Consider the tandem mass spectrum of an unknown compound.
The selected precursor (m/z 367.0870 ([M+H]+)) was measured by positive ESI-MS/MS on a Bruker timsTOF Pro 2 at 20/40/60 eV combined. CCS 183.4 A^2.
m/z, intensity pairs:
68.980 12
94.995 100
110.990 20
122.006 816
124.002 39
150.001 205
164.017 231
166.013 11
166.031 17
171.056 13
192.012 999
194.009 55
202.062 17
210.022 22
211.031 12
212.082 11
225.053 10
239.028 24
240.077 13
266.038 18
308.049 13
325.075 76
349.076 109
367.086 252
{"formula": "C18H14N4O3S", "smiles": "Cc1nnc(-c2ccccc2NC(=O)c2nc(-c3cccs3)oc2C)o1"}
